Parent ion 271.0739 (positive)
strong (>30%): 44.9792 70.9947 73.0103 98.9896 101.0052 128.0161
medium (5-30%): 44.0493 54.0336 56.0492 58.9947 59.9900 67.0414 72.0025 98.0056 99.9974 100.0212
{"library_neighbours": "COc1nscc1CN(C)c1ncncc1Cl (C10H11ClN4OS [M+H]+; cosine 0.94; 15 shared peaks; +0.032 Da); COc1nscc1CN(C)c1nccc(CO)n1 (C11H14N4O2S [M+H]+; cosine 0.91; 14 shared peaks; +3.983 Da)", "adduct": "[M+H]+", "candidate_formulas": "C6H15ClN6O2S (+0.2 ppm), C8H12F2N2O6 (+1.0 ppm), C14H11ClN4 (-2.2 ppm), C11H14N2O4S (-3.0 ppm), C9H8F2N6O2 (-3.9 ppm); 19 CHNOPSFCl formulas within 5 ppm", "formula": "C11H14N2O4S", "rdbe": "6", "smiles": "COc1nscc1CN(C)C(=O)C1(C(=O)O)CC1", "instrument": "Orbitrap ID-X", "collision_energy": "NCE 60%"}
